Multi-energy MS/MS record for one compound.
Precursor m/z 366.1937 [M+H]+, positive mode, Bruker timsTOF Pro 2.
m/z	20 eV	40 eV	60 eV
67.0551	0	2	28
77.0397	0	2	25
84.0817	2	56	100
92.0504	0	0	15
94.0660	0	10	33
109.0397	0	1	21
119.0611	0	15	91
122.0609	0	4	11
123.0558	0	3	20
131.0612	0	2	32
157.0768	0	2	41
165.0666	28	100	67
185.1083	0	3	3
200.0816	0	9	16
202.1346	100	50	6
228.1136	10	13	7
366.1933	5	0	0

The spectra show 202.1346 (C12H16N3+) as the strongest signal at low energy, with 84.0817 (C5H10N+) taking its place at high energy.
Q: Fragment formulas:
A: 228.1136 C13H14N3O+, 202.1346 C12H16N3+, 200.0816 C11H10N3O+, 165.0666 C8H9N2O2+, 157.0768 C10H9N2+, 131.0612 C8H7N2+, 123.0558 C6H7N2O+, 122.0609 C7H8NO+
Q: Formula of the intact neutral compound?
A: C20H23N5O2
Q: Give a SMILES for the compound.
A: O=C(Nc1noc2c1CCCC2)N1CCC(n2ncc3ccccc32)CC1
